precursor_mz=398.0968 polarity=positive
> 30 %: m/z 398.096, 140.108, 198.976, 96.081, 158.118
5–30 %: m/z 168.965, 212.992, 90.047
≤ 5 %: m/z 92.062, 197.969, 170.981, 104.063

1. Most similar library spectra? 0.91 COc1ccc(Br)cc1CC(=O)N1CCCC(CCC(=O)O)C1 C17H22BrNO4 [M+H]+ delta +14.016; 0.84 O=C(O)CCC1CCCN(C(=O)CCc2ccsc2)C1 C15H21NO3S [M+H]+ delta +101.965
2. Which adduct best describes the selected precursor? [M+H]+
3. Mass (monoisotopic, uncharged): 397.0889
4. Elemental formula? C18H24BrNO4
5. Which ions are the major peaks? 198.976 C8H8BrO+; 140.108 C8H14NO+; 96.081 C6H10N+
6. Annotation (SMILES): COc1ccc(Br)cc1CCC(=O)N1CCCC(CCC(=O)O)C1
7. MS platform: Bruker timsTOF Pro 2
8. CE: stepped 20/40/60 eV
9. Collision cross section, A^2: 181.7
